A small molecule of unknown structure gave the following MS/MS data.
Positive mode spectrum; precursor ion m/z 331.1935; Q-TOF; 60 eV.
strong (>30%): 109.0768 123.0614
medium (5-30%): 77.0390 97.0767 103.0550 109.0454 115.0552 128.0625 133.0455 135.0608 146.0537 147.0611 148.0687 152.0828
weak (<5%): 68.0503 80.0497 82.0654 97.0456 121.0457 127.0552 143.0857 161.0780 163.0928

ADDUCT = [M+H]+
FORMULA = C18H23FN4O
SMILES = Cc1cc(C(NC(=O)NCc2cnn(C)c2C)C2CC2)ccc1F
